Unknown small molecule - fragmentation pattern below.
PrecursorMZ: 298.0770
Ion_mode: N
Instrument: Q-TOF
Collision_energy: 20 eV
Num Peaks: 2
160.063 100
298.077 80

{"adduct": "[M-H]-", "formula": "C14H13N5OS", "smiles": "O=C(CCc1ccsc1)Nc1nnc(-c2ccccn2)[nH]1"}
